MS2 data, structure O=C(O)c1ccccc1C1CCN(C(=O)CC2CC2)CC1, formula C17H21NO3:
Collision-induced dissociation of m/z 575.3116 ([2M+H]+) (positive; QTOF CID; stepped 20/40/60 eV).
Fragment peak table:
> 30 %	288.1602
5–30 %	141.0709 [C11H9+] 144.0598 [C10H8O+] 189.0938 [C12H13O2+] 205.1115 [C12H15NO2+] 232.0956
